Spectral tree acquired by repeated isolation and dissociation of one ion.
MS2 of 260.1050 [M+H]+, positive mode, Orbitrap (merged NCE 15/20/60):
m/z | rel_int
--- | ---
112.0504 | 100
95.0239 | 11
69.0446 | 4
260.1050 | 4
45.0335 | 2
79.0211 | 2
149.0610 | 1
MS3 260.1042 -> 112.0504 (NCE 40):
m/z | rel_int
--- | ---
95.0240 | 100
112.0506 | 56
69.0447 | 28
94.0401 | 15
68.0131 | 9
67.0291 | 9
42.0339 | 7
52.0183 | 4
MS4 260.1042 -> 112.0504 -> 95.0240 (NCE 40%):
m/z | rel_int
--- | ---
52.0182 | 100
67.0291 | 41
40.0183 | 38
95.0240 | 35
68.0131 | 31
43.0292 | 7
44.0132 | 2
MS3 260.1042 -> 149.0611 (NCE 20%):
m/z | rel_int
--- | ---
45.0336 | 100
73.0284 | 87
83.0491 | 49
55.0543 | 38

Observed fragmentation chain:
C10H15FN3O4+ -(C6H9FO3)-> C4H6N3O+ -(H3N)-> C4H3N2O+
C10H15FN3O4+ -(C4H5N3O)-> C6H10FO3+
{"formula": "C10H14FN3O4", "smiles": "CC1(F)C(O)C(CO)OC1n1ccc(N)nc1=O"}
